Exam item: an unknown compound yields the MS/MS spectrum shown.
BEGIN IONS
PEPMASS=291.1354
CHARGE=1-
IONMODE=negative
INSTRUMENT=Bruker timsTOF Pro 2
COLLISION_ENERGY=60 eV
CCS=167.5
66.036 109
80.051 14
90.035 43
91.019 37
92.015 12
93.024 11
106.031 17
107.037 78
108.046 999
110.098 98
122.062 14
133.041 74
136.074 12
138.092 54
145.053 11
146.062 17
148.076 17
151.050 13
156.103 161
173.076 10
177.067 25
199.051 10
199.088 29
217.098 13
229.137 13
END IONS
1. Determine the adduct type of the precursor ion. [M-H]-
2. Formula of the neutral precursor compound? C15H20N2O4
3. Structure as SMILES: Cc1ccc(C(=O)N2CCCCC2CCC(=O)O)c(=O)[nH]1
